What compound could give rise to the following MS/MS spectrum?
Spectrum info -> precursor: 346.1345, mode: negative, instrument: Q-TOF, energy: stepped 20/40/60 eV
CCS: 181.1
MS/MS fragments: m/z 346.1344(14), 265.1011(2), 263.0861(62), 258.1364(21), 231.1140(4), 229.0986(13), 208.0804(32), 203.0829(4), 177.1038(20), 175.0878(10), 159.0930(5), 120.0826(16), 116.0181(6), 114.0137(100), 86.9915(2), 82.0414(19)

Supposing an [M-H]- ion, M works out to 346.1345 + 1.0073 = 347.1418 Da.
Formula: C16H21N5O2S, +0.5 ppm, RDBE 9 (one of 63 candidates at 10 ppm).
Fragment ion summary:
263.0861 C13H15N2O2S-, loss of C3H5N3
177.1038 C10H13N2O-, loss of C6H7N3OS
120.0826 C8H10N-, loss of C8H10N4O2S
114.0137 C3H4N3S-, loss of C13H16N2O2
82.0414 C3H4N3-, loss of C13H16N2O2S
Bond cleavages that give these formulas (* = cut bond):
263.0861 *SC(C)C(=O)NCC(=O)Nc1c(C)cccc1C
177.1038 *NCC(=O)Nc1c(C)cccc1C
120.0826 *Nc1c(C)cccc1C
114.0137 *Sc1nncn1C
Note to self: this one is Cc1cccc(C)c1NC(=O)CNC(=O)C(C)Sc1nncn1C, C16H21N5O2S.
